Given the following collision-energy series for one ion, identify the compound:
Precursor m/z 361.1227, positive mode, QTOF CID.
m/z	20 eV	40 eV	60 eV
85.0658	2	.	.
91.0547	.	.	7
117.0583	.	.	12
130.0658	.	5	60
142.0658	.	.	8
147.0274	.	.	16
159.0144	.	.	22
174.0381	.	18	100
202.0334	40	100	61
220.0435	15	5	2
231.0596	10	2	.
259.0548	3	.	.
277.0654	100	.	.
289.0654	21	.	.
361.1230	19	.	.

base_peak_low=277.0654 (C13H13N2O3S+); base_peak_high=174.0381 (C10H8NS+)
adduct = [M+H]+
fragments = 289.0654 C14H13N2O3S+; 277.0654 C13H13N2O3S+; 231.0596 C12H11N2OS+; 202.0334 C11H8NOS+; 174.0381 C10H8NS+; 159.0144 C9H5NS+
formula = C18H20N2O4S
smiles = Cc1ccc(-c2nc(C(=O)N(CC(=O)O)C3CCOCC3)cs2)cc1
name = 2-{1-[2-(4-methylphenyl)-1,3-thiazol-4-yl]-N-(oxan-4-yl)formamido}acetic acid
